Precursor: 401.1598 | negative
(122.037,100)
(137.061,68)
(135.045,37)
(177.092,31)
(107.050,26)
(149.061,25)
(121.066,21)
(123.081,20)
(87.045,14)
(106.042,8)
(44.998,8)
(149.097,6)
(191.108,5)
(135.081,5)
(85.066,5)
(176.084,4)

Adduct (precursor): [M-H]-. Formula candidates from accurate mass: C12H24F2N6O7 (-0.9 ppm), C22H26O7 (-1.9 ppm), C24H20F2N4 (+3.7 ppm); 67 CHNOPSFCl formulas within 5 ppm. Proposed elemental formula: C22H26O7. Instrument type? Orbitrap ID-X. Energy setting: 60% (normalized).
